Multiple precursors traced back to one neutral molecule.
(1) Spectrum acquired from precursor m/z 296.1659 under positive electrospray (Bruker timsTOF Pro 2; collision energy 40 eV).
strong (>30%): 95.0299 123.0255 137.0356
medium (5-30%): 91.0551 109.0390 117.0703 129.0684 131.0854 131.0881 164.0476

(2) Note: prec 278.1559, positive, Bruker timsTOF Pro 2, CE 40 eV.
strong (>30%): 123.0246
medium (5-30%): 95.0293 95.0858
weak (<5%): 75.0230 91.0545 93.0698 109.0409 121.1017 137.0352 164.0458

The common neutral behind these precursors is 295.1586 from 296.1659 as [M+H]+, 295.1592 from 278.1559 as [M+H-H2O]+.
{"formula": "C16H22FNO3", "fragments": "from the [M+H]+ precursor, 95.0299 C6H4F+", "smiles": "CC(C)(CNC(=O)c1cccc(F)c1)C1(O)CCOCC1"}
